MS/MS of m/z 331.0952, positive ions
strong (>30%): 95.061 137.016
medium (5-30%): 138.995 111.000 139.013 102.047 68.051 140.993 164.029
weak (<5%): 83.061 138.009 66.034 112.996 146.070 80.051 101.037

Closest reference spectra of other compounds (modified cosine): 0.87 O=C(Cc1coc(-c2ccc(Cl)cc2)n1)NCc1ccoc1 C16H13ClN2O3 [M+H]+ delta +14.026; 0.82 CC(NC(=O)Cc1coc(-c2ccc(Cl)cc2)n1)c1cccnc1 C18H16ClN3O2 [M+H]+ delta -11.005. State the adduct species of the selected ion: [M+H]+. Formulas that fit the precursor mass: C11H20FO8P (-0.2 ppm), C16H15ClN4O2 (-1.3 ppm), C11H12F2N6O4 (-2.7 ppm), C19H19FS2 (-10.0 ppm); 79 CHNOPSFCl formulas within 10 ppm. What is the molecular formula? C16H15ClN4O2. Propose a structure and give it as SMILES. Cc1n[nH]cc1CNC(=O)Cc1coc(-c2ccc(Cl)cc2)n1. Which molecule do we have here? 2-[2-(4-chlorophenyl)-1,3-oxazol-4-yl]-N-[(3-methyl-1H-pyrazol-4-yl)methyl]acetamide. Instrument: Bruker timsTOF Pro 2. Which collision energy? 60 eV. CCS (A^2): 184.4.
